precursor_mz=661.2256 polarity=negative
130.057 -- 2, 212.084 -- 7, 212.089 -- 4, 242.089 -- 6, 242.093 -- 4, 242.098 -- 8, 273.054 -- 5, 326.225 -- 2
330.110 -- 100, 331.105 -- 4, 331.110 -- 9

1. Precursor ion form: [2M-H]-
2. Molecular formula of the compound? C16H17N3O5
3. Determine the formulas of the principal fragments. 330.110 C16H16N3O5-; 242.093 C13H12N3O2-; 212.084 C12H10N3O-
4. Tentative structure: COc1ccc(-c2n[nH]cc2C(=O)N2CCOC(C(=O)O)C2)cc1
5. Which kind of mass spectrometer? Bruker timsTOF Pro 2
6. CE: 20/40/60 eV combined
7. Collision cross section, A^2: 260.6
